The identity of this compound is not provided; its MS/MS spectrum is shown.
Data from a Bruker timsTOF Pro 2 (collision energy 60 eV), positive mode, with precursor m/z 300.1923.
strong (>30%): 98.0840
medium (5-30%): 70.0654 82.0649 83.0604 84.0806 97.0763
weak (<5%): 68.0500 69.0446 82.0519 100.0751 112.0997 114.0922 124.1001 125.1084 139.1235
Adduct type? [M+H]+. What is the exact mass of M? 299.1845. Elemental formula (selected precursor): C14H26N3O4+. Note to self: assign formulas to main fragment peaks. 98.0840 C5H10N2+; 97.0763 C5H9N2+; 83.0604 C4H7N2+. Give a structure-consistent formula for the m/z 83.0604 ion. C4H7N2+. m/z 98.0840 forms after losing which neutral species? C9H16NO4. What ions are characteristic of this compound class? 100.0751 = methylene-morpholinium. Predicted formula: C14H25N3O4. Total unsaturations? 4. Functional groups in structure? carboxylic acid; amide; tertiary amine; piperazine; morpholine. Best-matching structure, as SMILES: CCC(C(=O)O)N1CCN(CC(=O)N2CCOCC2)CC1.
